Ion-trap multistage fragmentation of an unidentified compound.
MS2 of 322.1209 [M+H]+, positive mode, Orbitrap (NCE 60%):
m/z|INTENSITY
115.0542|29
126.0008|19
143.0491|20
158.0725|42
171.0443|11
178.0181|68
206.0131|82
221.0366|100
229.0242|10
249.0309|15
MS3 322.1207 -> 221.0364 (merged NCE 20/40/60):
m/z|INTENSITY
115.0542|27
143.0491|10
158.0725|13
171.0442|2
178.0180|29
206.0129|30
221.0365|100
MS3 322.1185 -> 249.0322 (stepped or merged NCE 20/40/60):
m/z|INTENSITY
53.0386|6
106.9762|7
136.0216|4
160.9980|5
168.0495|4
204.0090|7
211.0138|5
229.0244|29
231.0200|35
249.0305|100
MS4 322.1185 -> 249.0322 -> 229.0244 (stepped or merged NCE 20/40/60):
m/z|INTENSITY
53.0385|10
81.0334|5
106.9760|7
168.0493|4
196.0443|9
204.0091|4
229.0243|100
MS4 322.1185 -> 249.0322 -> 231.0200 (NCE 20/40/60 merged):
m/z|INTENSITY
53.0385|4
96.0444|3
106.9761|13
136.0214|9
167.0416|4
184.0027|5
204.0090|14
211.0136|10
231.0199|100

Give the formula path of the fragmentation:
C17H21ClNO3+ -(C5H11NO)-> C12H10ClO2+
C17H21ClNO3+ -(C4H11N)-> C13H10ClO3+ -(H2O)-> C13H8ClO2+
formula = C17H20ClNO3
smiles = c1(Cl)cc(-c2ccc(CNCC3CCCO3)o2)ccc1OC
